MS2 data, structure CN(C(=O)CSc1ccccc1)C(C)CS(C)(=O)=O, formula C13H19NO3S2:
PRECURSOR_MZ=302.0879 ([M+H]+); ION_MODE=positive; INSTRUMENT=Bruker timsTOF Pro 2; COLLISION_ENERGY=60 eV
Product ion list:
# ≤ 5 %
72.0812 [C4H10N+] / 97.0112 / 98.0615 [C5H8NO+]
# 5–30 %
77.0394 [C6H5+] / 79.0548 [C6H7+] / 91.0548
# > 30 %
95.0164 [C2H7O2S+] / 123.0269 [C7H7S+]
